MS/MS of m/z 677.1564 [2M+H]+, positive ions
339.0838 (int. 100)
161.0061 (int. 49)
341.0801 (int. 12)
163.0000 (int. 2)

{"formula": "C15H18N2O3S2", "smiles": "NS(=O)(=O)CC1CCN(C(=O)c2cc3ccccc3s2)CC1", "instrument": "Bruker timsTOF Pro 2", "collision_energy": "stepped 20/40/60 eV", "ccs": "246.9"}
